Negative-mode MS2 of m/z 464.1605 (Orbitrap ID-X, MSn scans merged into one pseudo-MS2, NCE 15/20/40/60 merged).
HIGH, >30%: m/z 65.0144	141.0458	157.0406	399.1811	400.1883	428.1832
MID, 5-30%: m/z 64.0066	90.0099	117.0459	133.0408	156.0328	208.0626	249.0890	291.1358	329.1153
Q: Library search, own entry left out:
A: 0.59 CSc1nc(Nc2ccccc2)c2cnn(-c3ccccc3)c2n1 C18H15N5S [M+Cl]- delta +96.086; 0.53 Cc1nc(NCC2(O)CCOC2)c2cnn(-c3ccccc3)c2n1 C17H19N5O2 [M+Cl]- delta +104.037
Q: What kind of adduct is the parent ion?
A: [M+Cl]-
Q: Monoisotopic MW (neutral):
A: 429.1913
Q: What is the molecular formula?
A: C23H23N7O2
Q: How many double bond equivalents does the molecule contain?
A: 16
Q: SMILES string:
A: CN1CCN(c2nc(Nc3ccc4c(c3)OCO4)c3cnn(-c4ccccc4)c3n2)CC1
Q: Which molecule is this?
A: N-(2H-1,3-benzodioxol-5-yl)-6-(4-methylpiperazin-1-yl)-1-phenyl-1H-pyrazolo[3,4-d]pyrimidin-4-amine
